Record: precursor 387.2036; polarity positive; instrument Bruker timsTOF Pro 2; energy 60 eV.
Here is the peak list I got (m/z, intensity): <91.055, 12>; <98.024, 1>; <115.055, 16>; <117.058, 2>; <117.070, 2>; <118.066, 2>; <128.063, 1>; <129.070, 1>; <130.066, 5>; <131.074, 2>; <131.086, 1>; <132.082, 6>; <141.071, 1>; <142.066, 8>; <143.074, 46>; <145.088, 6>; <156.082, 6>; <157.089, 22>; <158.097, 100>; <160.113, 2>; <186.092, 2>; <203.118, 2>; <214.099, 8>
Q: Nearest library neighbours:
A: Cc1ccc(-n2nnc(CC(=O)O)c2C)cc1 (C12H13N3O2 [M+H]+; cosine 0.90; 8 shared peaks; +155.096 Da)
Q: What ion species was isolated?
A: [M+H]+
Q: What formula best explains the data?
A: C20H26N4O4
Q: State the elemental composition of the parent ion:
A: C20H27N4O4+
Q: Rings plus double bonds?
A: 10
Q: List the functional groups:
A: carboxylic acid; amide; benzene ring
Q: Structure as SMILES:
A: Cc1ccc(-n2nnc(CC(=O)N(CCC(=O)O)C3CCOCC3)c2C)cc1
